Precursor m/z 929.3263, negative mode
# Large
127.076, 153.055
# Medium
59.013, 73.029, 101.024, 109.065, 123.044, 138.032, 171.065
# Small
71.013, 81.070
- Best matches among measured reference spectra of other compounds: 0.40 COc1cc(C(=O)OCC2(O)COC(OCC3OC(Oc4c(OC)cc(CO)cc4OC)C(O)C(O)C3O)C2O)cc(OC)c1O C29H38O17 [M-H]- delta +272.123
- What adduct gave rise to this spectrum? [M-H]-
- Which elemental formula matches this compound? C42H58O23
- Top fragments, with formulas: 171.065 C8H11O4-; 138.032 C7H6O3-; 101.024 C4H5O3-; 73.029 C3H5O2-; 59.013 C2H3O2-
- Chemical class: Organic oxygen compounds / Organooxygen compounds
- Candidate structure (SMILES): CC(=O)OCC1OC(OC(CC(=O)OCc2ccc(OC3OC(CO)C(O)C(O)C3O)cc2)(CC(C)C)C(=O)OCc2ccc(OC3OC(CO)C(O)C(O)C3O)cc2)C(O)C(O)C1O
- Compound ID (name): Gymnoside III
- What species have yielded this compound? Gymnadenia conopsea
- Instrument: Orbitrap ID-X
- Which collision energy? NCE 60%
